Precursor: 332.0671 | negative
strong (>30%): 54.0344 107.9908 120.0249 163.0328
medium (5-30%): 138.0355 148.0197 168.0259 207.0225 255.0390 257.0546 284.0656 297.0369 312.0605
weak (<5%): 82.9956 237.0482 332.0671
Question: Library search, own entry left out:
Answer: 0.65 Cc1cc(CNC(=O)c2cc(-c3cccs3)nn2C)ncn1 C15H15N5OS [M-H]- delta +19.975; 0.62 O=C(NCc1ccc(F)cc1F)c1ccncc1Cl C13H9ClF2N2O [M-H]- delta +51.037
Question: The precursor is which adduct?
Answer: [M-H]-
Question: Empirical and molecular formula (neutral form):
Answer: C16H13F2N3OS
Question: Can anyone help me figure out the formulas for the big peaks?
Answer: 312.0605 C16H11FN3OS-; 297.0369 C15H8FN3OS-; 284.0656 C15H11FN3S-; 163.0328 C8H7N2S-; 120.0249 C7H3FN-
Question: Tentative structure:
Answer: Cn1nc(-c2cccs2)cc1C(=O)NCc1ccc(F)cc1F
Question: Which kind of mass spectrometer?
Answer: Orbitrap ID-X
Question: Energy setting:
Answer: NCE 30
